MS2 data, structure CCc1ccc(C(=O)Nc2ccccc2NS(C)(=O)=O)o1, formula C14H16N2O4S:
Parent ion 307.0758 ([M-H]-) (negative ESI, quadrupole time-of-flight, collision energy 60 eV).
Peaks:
BEGIN PEAKS
(63.9634 m/z, 100) O2S-
(78.9865 m/z, 77) CH3O2S-
(95.0504 m/z, 23) C6H7O-
(117.0454 m/z, 8) C7H5N2-
(132.0319 m/z, 8)
(133.0415 m/z, 86) C7H5N2O-
(143.0616 m/z, 44)
(171.0564 m/z, 59) C10H7N2O-
END PEAKS
CCS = 171.7
